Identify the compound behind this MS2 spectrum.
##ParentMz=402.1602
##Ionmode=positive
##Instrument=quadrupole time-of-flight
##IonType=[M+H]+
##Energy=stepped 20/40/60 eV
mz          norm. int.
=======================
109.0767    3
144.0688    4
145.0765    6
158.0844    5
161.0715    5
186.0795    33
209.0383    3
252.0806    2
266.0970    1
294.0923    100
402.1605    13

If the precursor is [M+H]+, then M = 402.1602 - 1.0073 = 401.1529 Da.
119 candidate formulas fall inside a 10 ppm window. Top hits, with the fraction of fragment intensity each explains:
C27H19N3O +0.3 ppm, 100%
C17H17F2N9O +1.3 ppm, 100%
C14H18F3N9O2 -1.6 ppm, 100%
C19H23N5O3S +1.9 ppm, 97%
C24H20FN3O2 -2.6 ppm, 100%
No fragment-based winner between C19H23N5O3S and C27H19N3O; C19H23N5O3S is assigned (+1.9 ppm, RDBE 11).
The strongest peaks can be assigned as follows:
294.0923 C13H16N3O3S+, loss of C6H8N2
161.0715 C9H9N2O+, loss of C10H15N3O2S
158.0844 C10H10N2+, loss of C9H14N3O3S
145.0765 C9H9N2+, loss of C10H15N3O3S
144.0688 C9H8N2+, loss of C10H16N3O3S
109.0767 C6H9N2+, loss of C13H15N3O3S
The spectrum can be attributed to 3-[5-(dimethylsulfamoyl)-1-methyl-1H-1,3-benzodiazol-2-yl]-N-(3-methylpyridin-2-yl)propanamide, C19H23N5O3S, Cc1cccnc1NC(=O)CCc1nc2cc(S(=O)(=O)N(C)C)ccc2n1C.
